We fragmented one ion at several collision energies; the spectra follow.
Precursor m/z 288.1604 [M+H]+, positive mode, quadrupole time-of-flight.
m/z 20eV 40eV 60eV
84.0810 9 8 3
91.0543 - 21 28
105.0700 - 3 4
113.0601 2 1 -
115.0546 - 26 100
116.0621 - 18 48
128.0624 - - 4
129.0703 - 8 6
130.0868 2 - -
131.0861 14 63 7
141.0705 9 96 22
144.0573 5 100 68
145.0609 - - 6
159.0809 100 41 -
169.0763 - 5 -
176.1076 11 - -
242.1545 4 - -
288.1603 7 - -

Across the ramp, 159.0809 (C11H11O+) is the base peak at the low end and 115.0546 (C9H7+) at the high end.
FORMULA: C17H21NO3
SMILES: Cc1ccccc1C1CC1C(=O)NC(C)(C(=O)O)C1CC1
